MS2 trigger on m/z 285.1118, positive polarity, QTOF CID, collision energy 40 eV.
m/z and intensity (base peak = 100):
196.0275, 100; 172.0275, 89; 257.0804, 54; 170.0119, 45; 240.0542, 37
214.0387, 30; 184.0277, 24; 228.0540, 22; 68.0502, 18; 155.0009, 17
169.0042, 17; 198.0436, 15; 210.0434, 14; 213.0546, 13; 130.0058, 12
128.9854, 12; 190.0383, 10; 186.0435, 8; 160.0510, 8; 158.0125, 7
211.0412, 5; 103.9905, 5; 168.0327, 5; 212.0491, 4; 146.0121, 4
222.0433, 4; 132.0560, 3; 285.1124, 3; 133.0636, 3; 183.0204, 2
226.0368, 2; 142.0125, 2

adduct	[M+H]+
formula	C12H17ClN4O2
smiles	c1(N2CCOC3CNCC32)ncc(Cl)c(OCC)n1
